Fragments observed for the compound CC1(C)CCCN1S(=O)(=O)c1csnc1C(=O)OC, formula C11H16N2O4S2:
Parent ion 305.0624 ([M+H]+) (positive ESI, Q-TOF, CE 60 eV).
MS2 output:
175.947=100%
84.081=89%
83.990=45%
83.086=43%
104.946=38%
172.949=37%
205.959=32%
81.070=32%
108.986=23%
82.983=18%
110.977=18%
70.030=16%
126.973=10%
83.024=10%
168.952=10%
202.959=9%
190.959=7%
111.002=7%
141.997=6%
79.052=6%
Collision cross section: 157.6
